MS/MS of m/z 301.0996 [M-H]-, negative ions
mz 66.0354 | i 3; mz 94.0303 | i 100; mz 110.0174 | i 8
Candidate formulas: C7H17F2N6O3P (+0.3 ppm), C16H15FN2O3 (+0.7 ppm), C13H16F2N2O4 (-3.1 ppm); 51 CHNOPSFCl formulas within 10 ppm. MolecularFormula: C16H15FN2O3. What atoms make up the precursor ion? C16H14FN2O3-. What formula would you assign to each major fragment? 110.0174 C6H3FO-, 94.0303 C5H4NO-. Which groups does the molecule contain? amide, phenol, benzene ring, pyridine, pyrrolidine, aryl fluoride. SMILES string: O=C(c1ccc(F)cc1O)N1CCC(Oc2cccnc2)C1. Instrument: Bruker timsTOF Pro 2. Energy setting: 60 eV. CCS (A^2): 167.3.
